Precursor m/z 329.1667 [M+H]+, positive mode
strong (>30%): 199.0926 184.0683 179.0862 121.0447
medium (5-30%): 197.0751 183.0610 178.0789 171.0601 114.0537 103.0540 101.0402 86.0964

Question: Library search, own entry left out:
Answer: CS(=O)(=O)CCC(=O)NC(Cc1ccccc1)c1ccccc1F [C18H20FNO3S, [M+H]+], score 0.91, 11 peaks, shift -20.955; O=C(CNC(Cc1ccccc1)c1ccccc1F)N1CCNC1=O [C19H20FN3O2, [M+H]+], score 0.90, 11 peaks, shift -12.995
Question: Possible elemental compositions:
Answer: C19H21FN2O2 (+2.2 ppm), C9H19F3N8O2 (+3.4 ppm), C14H22ClFN6 (+4.8 ppm), C14H21F5N2O (+6.2 ppm), C14H19F3N6 (-8.9 ppm); 42 CHNOPSFCl formulas within 10 ppm
Question: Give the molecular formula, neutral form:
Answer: C19H21FN2O2
Question: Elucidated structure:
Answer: CC(CC(N)=O)C(=O)NC(Cc1ccccc1)c1ccccc1F
Question: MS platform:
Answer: Bruker timsTOF Pro 2
Question: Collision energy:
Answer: 40 eV
Question: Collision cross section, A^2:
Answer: 264.2
